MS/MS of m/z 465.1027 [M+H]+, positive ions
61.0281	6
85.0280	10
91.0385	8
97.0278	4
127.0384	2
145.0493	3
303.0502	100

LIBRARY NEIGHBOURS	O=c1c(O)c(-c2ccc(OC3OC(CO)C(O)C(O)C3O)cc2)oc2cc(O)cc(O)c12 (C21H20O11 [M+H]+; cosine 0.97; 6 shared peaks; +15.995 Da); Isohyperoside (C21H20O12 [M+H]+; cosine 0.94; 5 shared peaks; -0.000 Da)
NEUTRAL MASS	464.0955
CANDIDATE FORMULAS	C21H20O12 (-0.1 ppm), C19H26Cl2F4O2S (-2.7 ppm), C21H23Cl2N4O2P (+4.0 ppm), C22H22ClFN2O4S (-4.0 ppm); 204 CHNOPSFCl formulas within 5 ppm
FORMULA	C21H20O12
FRAGMENTS	303.0502 C15H11O7+; 97.0278 C5H5O2+; 91.0385 C3H7O3+; 85.0280 C4H5O2+; 61.0281 C2H5O2+
CLASS	Flavonoid glycosides
NP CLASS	Shikimates and Phenylpropanoids; Flavonoids; Flavonols
SMILES	Oc1ccc(-c2oc3cc(O)cc(O)c3c(=O)c2OC2OC(CO)C(O)C(O)C2O)cc1O
REPORTED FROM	Hypericum perforatum, Malus pumila, Malus domestica, Crataegus monogyna and 1006 more
INSTRUMENT	Orbitrap ID-X
COLLISION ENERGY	20% (normalized)
